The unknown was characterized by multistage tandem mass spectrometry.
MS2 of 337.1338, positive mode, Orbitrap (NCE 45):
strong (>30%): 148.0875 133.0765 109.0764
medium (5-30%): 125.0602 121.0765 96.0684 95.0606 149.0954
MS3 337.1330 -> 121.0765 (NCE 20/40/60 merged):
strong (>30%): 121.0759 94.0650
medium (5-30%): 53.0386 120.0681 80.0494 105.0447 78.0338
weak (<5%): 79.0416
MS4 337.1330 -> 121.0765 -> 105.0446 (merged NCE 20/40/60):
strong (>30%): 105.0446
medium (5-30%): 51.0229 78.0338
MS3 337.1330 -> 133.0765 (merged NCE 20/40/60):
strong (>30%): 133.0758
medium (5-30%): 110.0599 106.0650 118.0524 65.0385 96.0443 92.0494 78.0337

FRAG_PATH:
C15H21N4O3S+ -(C8H12N2O3S)-> C7H9N2+ -(CH4)-> C6H5N2+
C15H21N4O3S+ -(C7H12N2O3S)-> C8H9N2+
ADDUCT	[M+H]+
FORMULA	C15H20N4O3S
SMILES	COc1cccc(S(=O)(=O)N2CC(N)C(c3cn(C)cn3)C2)c1
